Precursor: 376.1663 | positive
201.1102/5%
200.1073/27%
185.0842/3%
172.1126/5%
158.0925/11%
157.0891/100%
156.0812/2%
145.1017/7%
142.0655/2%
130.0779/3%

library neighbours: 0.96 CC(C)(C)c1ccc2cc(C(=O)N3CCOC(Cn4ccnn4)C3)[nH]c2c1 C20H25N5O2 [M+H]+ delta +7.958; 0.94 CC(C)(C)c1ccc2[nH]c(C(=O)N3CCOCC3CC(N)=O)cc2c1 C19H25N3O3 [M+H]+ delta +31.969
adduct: [M+H]+
neutral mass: 375.1583
candidate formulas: C22H21N3O3 (+2.0 ppm), C12H28ClFN5O3P (-3.2 ppm), C16H29ClF3NOS (-5.4 ppm), C15H18FN9O2 (+6.1 ppm), C12H25N9OS2 (-8.9 ppm); 85 CHNOPSFCl formulas within 10 ppm
formula: C22H21N3O3
smiles: CC(C)(C)c1ccc2cc(C(=O)OCc3cc(=O)n4ccccc4n3)[nH]c2c1
instrument: Bruker timsTOF Pro 2
collision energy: 60 eV
ccs: 202.7
